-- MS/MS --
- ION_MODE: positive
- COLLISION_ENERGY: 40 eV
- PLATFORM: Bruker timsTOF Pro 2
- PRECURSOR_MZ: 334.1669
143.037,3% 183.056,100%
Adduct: [M+H]+
Neutral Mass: 333.1590
Precursor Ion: C19H20N5O+
Fragments: 183.056 C11H7N2O+
Formula: C19H19N5O
Smiles: N#CCn1cc(C(=O)N2CCCC(n3ccnc3)C2)c2ccccc21
